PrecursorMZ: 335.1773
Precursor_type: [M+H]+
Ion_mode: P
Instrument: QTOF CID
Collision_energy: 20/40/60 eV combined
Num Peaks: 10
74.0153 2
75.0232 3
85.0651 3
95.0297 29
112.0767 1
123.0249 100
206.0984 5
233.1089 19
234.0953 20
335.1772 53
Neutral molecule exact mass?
334.1693
Which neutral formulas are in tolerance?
C18H23FN2O3 (+2.3 ppm), C8H24F2N8O2S (-3.2 ppm), C26H22 (-6.4 ppm); 40 CHNOPSFCl formulas within 10 ppm
Which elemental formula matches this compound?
C18H23FN2O3
Key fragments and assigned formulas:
233.1089 C13H14FN2O+; 123.0249 C7H4FO+; 95.0297 C6H4F+
Which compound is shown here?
1-(4-fluorobenzoyl)-N-(3-methyloxolan-3-yl)piperidine-3-carboxamide
Proposed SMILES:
CC1(NC(=O)C2CCCN(C(=O)c3ccc(F)cc3)C2)CCOC1
